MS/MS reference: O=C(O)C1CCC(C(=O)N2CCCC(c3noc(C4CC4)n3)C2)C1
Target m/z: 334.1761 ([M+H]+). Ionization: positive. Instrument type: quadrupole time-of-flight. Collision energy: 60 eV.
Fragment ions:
65.0397=41
67.0545=456
69.0332=44
81.0440=20
82.0654=26
84.0559=25
84.0809=44
95.0497=54
97.0758=60
109.0769=321
126.1031=1000
127.0865=65
163.1240=32
165.1026=47
194.1293=195
CCS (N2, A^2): 178.3
